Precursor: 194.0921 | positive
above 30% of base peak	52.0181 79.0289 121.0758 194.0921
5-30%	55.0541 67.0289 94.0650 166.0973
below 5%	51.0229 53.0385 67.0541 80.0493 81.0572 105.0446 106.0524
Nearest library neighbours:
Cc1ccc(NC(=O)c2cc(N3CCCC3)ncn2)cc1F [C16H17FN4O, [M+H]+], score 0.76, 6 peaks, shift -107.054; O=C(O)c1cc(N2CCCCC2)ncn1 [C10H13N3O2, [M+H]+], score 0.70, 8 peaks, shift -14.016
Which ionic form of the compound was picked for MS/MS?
[M+H]+
What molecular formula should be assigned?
C9H11N3O2
Observed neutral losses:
CO (carbon monoxide) to 166.0973
Structural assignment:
O=C(O)c1cc(N2CCCC2)ncn1
MS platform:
Orbitrap ID-X, MSn scans merged into one pseudo-MS2
Energy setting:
merged NCE 20/30/40/45/60
